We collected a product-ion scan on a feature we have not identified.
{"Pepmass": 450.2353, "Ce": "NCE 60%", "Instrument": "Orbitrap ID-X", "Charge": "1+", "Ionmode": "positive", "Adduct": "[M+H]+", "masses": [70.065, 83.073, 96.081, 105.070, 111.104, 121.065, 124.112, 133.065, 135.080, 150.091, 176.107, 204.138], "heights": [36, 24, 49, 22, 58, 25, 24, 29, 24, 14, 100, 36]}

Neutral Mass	449.2290
Precursor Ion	C24H31F3N3O2+
Fragments	204.138 C13H18NO+, 176.107 C11H14NO+, 135.080 C9H11O+, 133.065 C9H9O+, 121.065 C8H9O+, 111.104 C7H13N+, 96.081 C6H10N+, 70.065 C4H8N+
Formula	C24H30F3N3O2
Rdbe	10
Groups	tertiary amine; benzene ring; pyridine; piperidine; trifluoromethyl
Smiles	FC(F)(F)c1ccc(OC2CCN(C3CCN(CCOc4ccccc4)CC3)CC2)nc1
